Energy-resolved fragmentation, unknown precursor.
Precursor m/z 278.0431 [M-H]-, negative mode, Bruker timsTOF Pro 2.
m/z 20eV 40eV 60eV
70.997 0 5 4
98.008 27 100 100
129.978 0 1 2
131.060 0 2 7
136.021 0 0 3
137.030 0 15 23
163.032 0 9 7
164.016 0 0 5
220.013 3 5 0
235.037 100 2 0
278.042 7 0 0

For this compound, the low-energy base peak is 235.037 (C11H11N2S2-) and the high-energy base peak is 98.008 (C4H4NS-).
FORMULA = C12H13N3OS2
SMILES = n1c(C)csc1Sc1ccc(NC(N)=O)c(C)c1
